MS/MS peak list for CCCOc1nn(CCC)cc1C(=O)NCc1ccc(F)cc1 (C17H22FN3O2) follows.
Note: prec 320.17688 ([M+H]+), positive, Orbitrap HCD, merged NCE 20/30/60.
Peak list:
109.04462 <100> 111.01869 <22> 153.06571 <30> 195.11269 <24> 235.12405 <4> 261.10319 <3> 278.13005 <24> 279.11395 <3> 320.17689 <62>
